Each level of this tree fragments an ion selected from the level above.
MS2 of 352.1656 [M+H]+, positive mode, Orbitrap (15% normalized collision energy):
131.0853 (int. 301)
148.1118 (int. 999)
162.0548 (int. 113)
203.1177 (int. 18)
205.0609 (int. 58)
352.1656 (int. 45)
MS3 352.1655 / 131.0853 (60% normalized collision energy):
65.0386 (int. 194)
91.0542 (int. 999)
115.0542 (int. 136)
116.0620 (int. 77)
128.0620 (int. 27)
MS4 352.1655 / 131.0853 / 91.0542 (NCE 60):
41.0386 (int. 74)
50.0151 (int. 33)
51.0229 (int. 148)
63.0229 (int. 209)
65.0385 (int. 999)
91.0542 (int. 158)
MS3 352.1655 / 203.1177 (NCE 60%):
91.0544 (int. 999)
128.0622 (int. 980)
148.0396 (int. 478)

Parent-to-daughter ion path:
C20H22N3O3+, minus C10H11N3O3 gives C10H11+, minus C3H4 gives C7H7+
C20H22N3O3+, minus C8H7NO2 gives C12H15N2O+
Question: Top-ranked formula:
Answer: C20H21N3O3
Question: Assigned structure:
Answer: Cn1c(=O)oc2ccc(CNC(=O)NCC3CC3c3ccccc3)cc21
